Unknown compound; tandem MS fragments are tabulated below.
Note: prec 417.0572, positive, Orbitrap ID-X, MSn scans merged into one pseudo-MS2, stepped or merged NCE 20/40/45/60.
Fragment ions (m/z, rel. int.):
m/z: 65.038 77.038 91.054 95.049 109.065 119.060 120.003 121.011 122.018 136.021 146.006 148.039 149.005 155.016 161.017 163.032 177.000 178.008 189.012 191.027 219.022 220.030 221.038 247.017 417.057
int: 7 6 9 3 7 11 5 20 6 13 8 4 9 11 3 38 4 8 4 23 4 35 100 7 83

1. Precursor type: [M+H]+
2. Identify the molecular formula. C19H16N2O5S2
3. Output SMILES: Cc1ccc(S(=O)(=O)CC(=O)Nc2nc(-c3ccc4c(c3)OCO4)cs2)cc1
